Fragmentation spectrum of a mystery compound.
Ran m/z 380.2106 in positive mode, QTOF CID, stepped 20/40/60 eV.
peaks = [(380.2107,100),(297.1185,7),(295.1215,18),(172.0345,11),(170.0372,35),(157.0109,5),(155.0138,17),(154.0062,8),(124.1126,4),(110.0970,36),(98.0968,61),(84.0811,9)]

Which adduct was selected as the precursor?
[M+H]+
Deduce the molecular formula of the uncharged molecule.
C20H30ClN3O2
Connectivity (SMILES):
c1(OC)ccc(Cl)cc1NC(=O)C(C)N1CCC(N2CCCCC2)CC1
